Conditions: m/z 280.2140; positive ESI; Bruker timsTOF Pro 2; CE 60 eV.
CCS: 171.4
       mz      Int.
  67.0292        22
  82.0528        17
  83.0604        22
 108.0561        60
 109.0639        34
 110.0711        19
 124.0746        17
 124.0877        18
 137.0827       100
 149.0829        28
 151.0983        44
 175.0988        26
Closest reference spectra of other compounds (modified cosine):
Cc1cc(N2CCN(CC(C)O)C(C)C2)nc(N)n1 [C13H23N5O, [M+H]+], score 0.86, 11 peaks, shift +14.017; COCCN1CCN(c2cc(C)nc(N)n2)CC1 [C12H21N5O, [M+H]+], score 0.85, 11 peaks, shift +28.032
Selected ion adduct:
[M+H]+
Which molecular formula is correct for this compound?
C14H25N5O
Looking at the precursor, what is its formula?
C14H26N5O+
Assigned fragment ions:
151.0983 C7H11N4+, 137.0827 C6H9N4+, 108.0561 C5H6N3+
Sum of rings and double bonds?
5
Can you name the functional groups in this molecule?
methoxy; tertiary amine; piperazine; pyrimidine
Putative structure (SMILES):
CCC1CN(c2cc(C)nc(N)n2)CCN1CCOC
